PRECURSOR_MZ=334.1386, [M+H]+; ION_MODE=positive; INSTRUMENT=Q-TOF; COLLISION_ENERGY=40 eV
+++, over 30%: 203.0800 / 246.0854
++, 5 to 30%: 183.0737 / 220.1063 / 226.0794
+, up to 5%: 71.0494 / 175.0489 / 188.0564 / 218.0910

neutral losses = C4H8O2 (C4H8O2) to 246.0854
formula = C14H18F3N3O3
smiles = O=C(OC1CCOC1)N1CCC(c2ncc(C(F)(F)F)[nH]2)CC1
